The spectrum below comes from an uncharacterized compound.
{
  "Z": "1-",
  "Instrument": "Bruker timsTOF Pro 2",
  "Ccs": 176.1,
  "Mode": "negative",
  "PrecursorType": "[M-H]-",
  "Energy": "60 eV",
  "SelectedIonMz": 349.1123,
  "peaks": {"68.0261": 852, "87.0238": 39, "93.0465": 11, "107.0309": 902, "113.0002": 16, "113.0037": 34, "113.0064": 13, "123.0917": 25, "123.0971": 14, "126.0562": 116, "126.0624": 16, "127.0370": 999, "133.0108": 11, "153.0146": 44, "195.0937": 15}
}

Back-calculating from [M-H]-, 349.1123 + 1.0073 yields a neutral mass of 350.1196 Da.
Formula: C16H16F2N4O3, +1.5 ppm, RDBE 10 (one of 93 candidates at 10 ppm).
Can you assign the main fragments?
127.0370 C7H5F2-, loss of C9H10N4O3
126.0562 C6H8NO2-, loss of C10H7F2N3O
113.0037 C8HO-, loss of C8H14F2N4O2
87.0238 C7H3-, loss of C9H12F2N4O3
68.0261 C2H2N3-, loss of C14H13F2NO3
Fragments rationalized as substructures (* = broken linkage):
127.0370 *Cc1cc(F)ccc1F
126.0562 *NC1CC(C(=O)O)CC1*
68.0261 *n1ccnn1
Pretty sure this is O=C(Cc1cc(F)ccc1F)NC1CC(C(=O)O)CC1n1ccnn1 - formula checks out as C16H16F2N4O3.
